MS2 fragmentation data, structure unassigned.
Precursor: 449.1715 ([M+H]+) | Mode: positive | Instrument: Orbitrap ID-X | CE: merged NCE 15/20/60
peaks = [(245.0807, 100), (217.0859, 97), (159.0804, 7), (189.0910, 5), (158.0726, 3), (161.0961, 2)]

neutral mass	448.1634
precursor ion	C25H25N2O6+
fragments	245.0807 C14H13O4+; 217.0859 C13H13O3+; 189.0910 C12H13O2+; 159.0804 C11H11O+
formula	C25H24N2O6
rdbe	15
class	Carboxylic acids and derivatives
groups	carboxylic acid; amide; methoxy; benzene ring; indole
smiles	COc1cc(C)cc2oc(=O)c(CC(=O)NC(Cc3c[nH]c4ccccc34)C(=O)O)c(C)c12
name	EiM07-29535
